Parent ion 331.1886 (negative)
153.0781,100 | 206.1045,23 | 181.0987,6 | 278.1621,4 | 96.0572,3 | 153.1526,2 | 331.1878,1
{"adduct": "[M-H]-", "candidate_formulas": "C16H24N6O2 (-0.6 ppm), C18H27F3O2 (-1.3 ppm), C15H29ClN4O2 (-6.1 ppm), C10H26F2N6O4 (-7.5 ppm), C18H30F2OS (-8.0 ppm); 24 CHNOPSFCl formulas within 10 ppm", "formula": "C16H24N6O2", "fragments": "206.1045 C9H12N5O-; 181.0987 C9H13N2O2-; 153.0781 C6H9N4O-", "groups": "amide, nitrile, urea, pyrazole", "smiles": "Cc1cc(NC(=O)CNC(=O)NC2CCCCC2)n(CCC#N)n1", "instrument": "Bruker timsTOF Pro 2", "collision_energy": "20 eV", "ccs": "188.6"}
